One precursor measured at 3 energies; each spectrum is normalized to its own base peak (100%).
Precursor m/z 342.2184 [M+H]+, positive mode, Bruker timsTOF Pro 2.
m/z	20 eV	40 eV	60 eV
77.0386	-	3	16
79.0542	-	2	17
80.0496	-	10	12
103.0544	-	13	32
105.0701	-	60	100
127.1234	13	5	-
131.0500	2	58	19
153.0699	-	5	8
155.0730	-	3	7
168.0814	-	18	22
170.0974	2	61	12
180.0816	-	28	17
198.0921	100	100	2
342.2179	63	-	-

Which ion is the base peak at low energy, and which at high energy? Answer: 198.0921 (C13H12NO+) and 105.0701 (C8H9+), respectively.
Fragments: 198.0921 C13H12NO+, 180.0816 C13H10N+, 170.0974 C12H12N+, 168.0814 C12H10N+, 127.1234 C7H15N2+, 105.0701 C8H9+, 103.0544 C8H7+, 80.0496 C5H6N+
Formula: C20H27N3O2
Smiles: CC(O)CN1CCN(C(=O)c2cccn2CCc2ccccc2)CC1
